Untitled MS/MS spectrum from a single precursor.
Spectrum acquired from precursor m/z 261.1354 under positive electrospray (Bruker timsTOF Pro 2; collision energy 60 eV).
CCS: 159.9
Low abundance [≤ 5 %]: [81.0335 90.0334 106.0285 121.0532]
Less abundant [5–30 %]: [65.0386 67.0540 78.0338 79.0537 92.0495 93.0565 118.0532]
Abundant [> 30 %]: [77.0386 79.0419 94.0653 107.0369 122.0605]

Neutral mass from [M+H]+: 261.1354 - 1.0073 = 260.1281 Da.
Elemental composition C13H16N4O2 (+3.1 ppm, RDBE 8), picked from 12 formulas within 10 ppm.
Annotated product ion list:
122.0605 C7H8NO+, loss of C6H9N3O
94.0653 C6H8N+, loss of C7H9N3O2
93.0565 C6H7N+, loss of C7H10N3O2
92.0495 C6H6N+, loss of C7H11N3O2
79.0419 C5H5N+, loss of C8H12N3O2
78.0338 C5H4N+, loss of C8H13N3O2
77.0386 C6H5+, loss of C7H12N4O2
Annotation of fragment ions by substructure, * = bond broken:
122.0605 *Cc1cccc(OC)n1
94.0653 *Cc1cccc(*)n1
93.0565 *Cc1cccc(*)n1
92.0495 *Cc1cccc(*)n1
These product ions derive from CCOc1cc(NCc2cccc(OC)n2)ncn1, molecular formula C13H16N4O2.
